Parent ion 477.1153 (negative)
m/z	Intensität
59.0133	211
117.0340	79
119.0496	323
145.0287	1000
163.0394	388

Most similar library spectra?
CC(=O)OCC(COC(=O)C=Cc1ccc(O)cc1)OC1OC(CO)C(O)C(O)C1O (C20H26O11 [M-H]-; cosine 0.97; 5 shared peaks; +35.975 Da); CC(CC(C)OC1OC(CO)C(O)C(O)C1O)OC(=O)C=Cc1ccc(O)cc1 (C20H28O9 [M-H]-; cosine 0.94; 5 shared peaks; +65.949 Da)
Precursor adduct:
[M+Cl]-
What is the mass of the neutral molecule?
442.1475
Formulas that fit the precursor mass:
C20H26O11 (-3.6 ppm), C12H26F3N4O8P (+4.2 ppm), C15H28F5N2O3PS (-4.4 ppm); 128 CHNOPSFCl formulas within 5 ppm
Determine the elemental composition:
C20H26O11
Which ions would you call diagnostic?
163.0394 = coumarate, 59.0133 = acetate or sugar cross-ring ion
So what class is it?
Lipids and lipid-like molecules > Glycerolipids
Which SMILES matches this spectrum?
CC(=O)OCC(COC1OC(CO)C(O)C(O)C1O)OC(=O)C=Cc1ccc(O)cc1
Proper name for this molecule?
Regaloside I
Producer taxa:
Lilium auratum
MS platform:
Orbitrap ID-X
Which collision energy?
NCE 60%
